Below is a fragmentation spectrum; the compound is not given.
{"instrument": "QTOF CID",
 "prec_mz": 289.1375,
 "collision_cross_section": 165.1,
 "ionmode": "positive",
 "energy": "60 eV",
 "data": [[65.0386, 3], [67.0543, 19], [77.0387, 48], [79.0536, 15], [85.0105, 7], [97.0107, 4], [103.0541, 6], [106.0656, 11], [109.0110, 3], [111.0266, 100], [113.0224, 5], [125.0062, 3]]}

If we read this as [M+H]+, the neutral should be 289.1375 - 1.0073 = 288.1302 Da.
Elemental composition C16H20N2OS (+2.0 ppm, RDBE 8), picked from 30 formulas within 10 ppm.
Taking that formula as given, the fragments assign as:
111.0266 C6H7S+, loss of C10H14N2O
106.0656 C7H8N+, loss of C9H13NOS
85.0105 C4H5S+, loss of C12H16N2O
79.0536 C6H7+, loss of C10H14N2OS
77.0387 C6H5+, loss of C10H16N2OS; phenyl
It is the C16H20N2OS compound drawn as CN(CCc1cccs1)C(=O)CC(N)c1ccccc1.
